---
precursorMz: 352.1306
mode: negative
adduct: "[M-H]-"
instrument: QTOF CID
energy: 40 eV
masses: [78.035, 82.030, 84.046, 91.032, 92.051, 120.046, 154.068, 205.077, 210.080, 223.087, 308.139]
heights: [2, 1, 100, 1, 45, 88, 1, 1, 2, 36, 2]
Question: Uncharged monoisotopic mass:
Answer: 353.1376
Question: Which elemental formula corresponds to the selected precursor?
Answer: C19H18N3O4-
Question: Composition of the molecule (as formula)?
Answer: C19H19N3O4
Question: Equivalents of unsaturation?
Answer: 12
Question: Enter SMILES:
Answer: O=C(O)c1cccc(C(=O)NC(CN2CCCC2=O)c2ccccc2)n1
